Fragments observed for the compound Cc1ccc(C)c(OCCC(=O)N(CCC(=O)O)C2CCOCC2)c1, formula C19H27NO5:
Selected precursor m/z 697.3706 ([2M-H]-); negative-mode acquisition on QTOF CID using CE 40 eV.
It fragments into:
121.0666 (11)  154.0876 (20)  226.1090 (100)  348.1820 (2)
